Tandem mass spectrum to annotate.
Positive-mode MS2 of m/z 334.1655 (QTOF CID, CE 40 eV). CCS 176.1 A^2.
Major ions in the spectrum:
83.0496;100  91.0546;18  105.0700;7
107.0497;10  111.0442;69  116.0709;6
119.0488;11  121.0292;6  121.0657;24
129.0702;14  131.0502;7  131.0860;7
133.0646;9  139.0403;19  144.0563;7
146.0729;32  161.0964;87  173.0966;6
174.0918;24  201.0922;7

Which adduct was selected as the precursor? [M+H]+
Chemical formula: C18H23NO5
Inferred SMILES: COc1ccc(C2CCCN2C(=O)C2=CC(O)C(O)C(O)C2)cc1
